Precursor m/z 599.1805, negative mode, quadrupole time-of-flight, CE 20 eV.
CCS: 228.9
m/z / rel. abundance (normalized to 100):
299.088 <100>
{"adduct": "[2M-H]-", "formula": "C13H17FN2O3S"}
